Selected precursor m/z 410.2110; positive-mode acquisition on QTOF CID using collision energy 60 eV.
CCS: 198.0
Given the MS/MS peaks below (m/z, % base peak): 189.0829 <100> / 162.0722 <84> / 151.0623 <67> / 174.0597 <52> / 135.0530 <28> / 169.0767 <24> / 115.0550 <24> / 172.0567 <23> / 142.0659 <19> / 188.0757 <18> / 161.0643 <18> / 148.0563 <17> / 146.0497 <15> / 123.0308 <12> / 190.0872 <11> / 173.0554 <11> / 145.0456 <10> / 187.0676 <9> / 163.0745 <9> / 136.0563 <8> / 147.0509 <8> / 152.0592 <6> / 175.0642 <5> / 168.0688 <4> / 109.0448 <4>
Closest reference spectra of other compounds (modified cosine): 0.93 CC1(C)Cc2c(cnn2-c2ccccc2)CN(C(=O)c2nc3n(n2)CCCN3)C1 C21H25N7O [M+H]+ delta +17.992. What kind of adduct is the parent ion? [M+H]+. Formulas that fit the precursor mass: C14H30F3N3O7 (+0.3 ppm), C18H33F2N3OS2 (+1.0 ppm), C21H24FN7O (+2.7 ppm), C17H30ClF2N5O2 (-4.6 ppm), C21H32NO5P (+4.7 ppm); 82 CHNOPSFCl formulas within 10 ppm. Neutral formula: C21H24FN7O. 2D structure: CC1(C)Cc2c(cnn2-c2ccccc2F)CN(C(=O)c2nc3n(n2)CCCN3)C1.
